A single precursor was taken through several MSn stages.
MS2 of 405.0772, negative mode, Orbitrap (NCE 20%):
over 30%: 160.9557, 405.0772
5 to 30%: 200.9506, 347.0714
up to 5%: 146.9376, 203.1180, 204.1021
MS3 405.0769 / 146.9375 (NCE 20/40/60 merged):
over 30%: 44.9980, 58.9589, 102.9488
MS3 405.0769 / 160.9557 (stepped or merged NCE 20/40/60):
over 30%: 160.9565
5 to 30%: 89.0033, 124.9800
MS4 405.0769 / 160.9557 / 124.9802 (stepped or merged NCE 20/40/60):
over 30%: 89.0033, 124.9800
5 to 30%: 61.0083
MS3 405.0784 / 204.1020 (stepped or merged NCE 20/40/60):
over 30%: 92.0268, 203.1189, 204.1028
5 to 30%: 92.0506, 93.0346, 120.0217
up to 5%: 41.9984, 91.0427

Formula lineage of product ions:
C20H19Cl2N2O3-, minus C14H16N2O2 gives C6H3Cl2O-, minus ClH gives C6H2ClO-
1. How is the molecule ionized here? [M-H]-
2. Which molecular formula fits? C20H20Cl2N2O3
3. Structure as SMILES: O=C(COc1ccc(Cl)cc1Cl)Nc1ccc(C(=O)N2CCCCC2)cc1
4. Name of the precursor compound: 2-(2,4-dichlorophenoxy)-N-[4-(1-piperidinylcarbonyl)phenyl]acetamide
